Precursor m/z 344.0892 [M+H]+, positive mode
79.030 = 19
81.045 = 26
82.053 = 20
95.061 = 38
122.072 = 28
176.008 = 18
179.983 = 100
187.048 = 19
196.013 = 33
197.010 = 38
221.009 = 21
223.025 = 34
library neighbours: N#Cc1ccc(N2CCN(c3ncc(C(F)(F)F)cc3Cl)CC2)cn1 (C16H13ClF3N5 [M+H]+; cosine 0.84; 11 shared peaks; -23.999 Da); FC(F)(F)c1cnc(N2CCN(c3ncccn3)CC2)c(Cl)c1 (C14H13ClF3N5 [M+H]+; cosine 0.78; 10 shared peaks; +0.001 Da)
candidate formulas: C8H17F4N3O5S (-1.7 ppm), C14H13ClF3N5 (+2.2 ppm), C21H13NO4 (-7.4 ppm); 86 CHNOPSFCl formulas within 10 ppm
formula: C14H13ClF3N5
smiles: FC(F)(F)c1cnc(N2CCN(c3cnccn3)CC2)c(Cl)c1
instrument: Bruker timsTOF Pro 2
collision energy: 60 eV
ccs: 180.8
